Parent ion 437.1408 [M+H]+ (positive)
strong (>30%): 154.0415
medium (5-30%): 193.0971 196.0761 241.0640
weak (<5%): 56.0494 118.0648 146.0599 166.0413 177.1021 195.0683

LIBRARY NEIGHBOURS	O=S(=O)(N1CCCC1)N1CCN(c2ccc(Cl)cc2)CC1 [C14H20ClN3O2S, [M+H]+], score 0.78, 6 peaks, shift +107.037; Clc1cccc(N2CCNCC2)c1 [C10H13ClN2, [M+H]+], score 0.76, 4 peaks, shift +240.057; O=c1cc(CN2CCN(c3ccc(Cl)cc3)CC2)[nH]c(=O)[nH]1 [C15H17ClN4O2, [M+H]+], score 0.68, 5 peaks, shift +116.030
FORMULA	C20H25ClN4O3S
PRECURSOR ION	C20H26ClN4O3S+
SMILES	CCN1CCCn2cc(S(=O)(=O)N3CCN(c4ccc(Cl)cc4)CC3)cc2C1=O
NAME	8-{[4-(4-CHLOROPHENYL)PIPERAZIN-1-YL]SULFONYL}-2-ETHYL-1H,2H,3H,4H,5H-PYRROLO[1,2-A][1,4]DIAZEPIN-1-ONE
INSTRUMENT	Orbitrap ID-X
COLLISION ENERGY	60% (normalized)
